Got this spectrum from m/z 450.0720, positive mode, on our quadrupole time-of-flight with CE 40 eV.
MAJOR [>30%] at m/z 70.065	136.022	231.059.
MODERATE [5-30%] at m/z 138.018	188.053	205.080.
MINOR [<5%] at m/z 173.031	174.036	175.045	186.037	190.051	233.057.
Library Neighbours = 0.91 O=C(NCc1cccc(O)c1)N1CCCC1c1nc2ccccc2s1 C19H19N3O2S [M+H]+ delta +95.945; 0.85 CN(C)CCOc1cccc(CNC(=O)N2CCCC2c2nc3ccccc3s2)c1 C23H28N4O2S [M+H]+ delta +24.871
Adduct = [M+H]+
Candidate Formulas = C20H20ClN3O3S2 (+2.8 ppm), C19H12F4N5O2P (-3.9 ppm), C16H13F5N5O3P (-6.4 ppm); 348 CHNOPSFCl formulas within 10 ppm
Formula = C20H20ClN3O3S2
Fragments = 231.059 C12H11N2OS+, 136.022 C7H6NS+, 70.065 C4H8N+
Diagnostic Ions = 70.065 = pyrrolinium (proline/pyrrolidine immonium)
Smiles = CS(=O)(=O)c1ccc(CNC(=O)N2CCCC2c2nc3ccccc3s2)cc1Cl
Name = 2-(1,3-benzothiazol-2-yl)-N-[(3-chloro-4-methanesulfonylphenyl)methyl]pyrrolidine-1-carboxamide
